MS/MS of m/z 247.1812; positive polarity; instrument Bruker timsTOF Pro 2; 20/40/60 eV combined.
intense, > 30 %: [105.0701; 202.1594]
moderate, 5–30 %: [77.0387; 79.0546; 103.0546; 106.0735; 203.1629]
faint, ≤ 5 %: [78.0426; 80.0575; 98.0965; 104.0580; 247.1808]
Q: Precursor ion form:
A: [M+H]+
Q: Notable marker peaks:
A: 77.0387 = phenyl
Q: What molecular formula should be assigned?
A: C15H22N2O
Q: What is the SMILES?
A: C1CCCC(NCc2cccc(C)c2)(C(N)=O)C1
